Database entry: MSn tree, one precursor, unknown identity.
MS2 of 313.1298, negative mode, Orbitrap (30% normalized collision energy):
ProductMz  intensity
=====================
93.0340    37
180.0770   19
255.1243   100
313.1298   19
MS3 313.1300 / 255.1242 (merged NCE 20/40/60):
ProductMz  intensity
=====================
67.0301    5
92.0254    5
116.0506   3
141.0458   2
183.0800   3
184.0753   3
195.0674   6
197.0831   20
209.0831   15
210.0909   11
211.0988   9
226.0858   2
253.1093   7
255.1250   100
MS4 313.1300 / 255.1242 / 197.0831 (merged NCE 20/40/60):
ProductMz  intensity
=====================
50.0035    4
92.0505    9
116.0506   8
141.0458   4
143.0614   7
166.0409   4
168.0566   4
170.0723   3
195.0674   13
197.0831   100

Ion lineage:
C16H17N4O3-, minus C2H2O2 gives C14H15N4O-, minus C3H6O gives C11H9N4-
1. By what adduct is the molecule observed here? [M-H]-
2. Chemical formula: C16H18N4O3
3. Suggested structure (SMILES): C(Oc1ccccc1)C(=O)Nc1cnc(N2CCOCC2)nc1
4. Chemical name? N-[2-(MORPHOLIN-4-YL)PYRIMIDIN-5-YL]-2-PHENOXYACETAMIDE
